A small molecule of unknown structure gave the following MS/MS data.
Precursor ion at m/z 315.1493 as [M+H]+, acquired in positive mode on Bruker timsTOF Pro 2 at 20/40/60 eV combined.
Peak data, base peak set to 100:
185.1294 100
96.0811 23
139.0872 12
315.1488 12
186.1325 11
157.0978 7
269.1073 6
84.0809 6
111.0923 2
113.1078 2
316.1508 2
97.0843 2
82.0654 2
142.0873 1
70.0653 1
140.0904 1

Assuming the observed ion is [M+H]+, M is 315.1493 - 1.0073 = 314.1420 Da.
Neutral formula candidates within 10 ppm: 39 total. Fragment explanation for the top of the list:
C13H22N4O3S +2.4 ppm, 97%
C15H23ClN2O3 +7.3 ppm, 91%
C14H23N2O4P +7.9 ppm, 91%
C13H19FN4O4 +9.5 ppm, 91%
C10H18N8O4 -9.8 ppm, 87%
Fragment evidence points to C13H22N4O3S; deviation +2.4 ppm, 5 rings plus double bonds.
Which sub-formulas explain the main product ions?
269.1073 C11H17N4O2S+, loss of ethanol (C2H6O)
185.1294 C9H17N2O2+, loss of C4H6N2OS
157.0978 C7H13N2O2+, loss of C6H10N2OS
139.0872 C7H11N2O+, loss of C6H12N2O2S
96.0811 C6H10N+, loss of C7H13N3O3S
84.0809 C5H10N+, loss of C8H13N3O3S; tetrahydropyridinium (piperidine type)
These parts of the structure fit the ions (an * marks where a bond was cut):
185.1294 *CN1CCCC(NC(=O)OCC)C1
139.0872 *CN1CCCC(NC(*)=O)C1
96.0811 *CN1CCCC(*)C1
84.0809 *C1CCCN(*)C1
Structure: CCOC(=O)NC1CCCN(Cc2nnc(OCC)s2)C1 (C13H22N4O3S).
Remember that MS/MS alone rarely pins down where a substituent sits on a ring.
